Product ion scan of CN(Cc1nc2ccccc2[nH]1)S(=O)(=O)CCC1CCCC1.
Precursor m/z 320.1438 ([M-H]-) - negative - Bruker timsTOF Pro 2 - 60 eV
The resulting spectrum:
63.9634:317[O2S-] 64.9714:240[HO2S-] 92.9899:231[CH3NO2S-] 93.9974:816[CH4NO2S-] 117.0461:727[C7H5N2-] 130.0540:999[C8H6N2-] 142.0423:64[C8H4N3-] 158.0724:66[C9H8N3-] 160.0888:289[C9H10N3-]
Collision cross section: 172.1
